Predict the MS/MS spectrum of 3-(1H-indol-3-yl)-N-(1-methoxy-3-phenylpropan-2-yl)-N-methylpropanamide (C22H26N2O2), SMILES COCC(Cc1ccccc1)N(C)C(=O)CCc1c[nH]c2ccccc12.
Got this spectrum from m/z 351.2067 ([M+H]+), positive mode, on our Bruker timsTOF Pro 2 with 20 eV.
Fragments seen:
m/e	Intensity	assignment
117.0700	4	C9H9+
130.0658	18	C9H8N+
148.1125	7	C10H14N+
172.0759	3	C11H10NO+
180.1391	100	C11H18NO+
190.1234	16	C12H16NO+
203.1188	2	C12H15N2O+
319.1809	39	C21H23N2O+
351.2068	21	C22H27N2O2+
